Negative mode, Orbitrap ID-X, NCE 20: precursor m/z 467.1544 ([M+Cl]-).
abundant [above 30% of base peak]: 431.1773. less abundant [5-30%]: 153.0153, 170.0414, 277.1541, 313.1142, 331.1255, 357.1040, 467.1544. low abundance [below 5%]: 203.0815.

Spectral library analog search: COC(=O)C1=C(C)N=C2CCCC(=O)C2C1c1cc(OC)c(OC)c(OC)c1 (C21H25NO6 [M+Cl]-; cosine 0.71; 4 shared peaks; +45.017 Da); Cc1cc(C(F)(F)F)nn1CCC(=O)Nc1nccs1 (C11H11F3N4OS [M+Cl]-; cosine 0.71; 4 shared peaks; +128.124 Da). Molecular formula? C23H26F2N2O4. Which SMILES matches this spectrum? O=C(NC(C(=O)OC(C)(C)C)c1ccccc1)C(C)NC(=O)Cc1cc(F)cc(F)c1. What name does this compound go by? dapt.
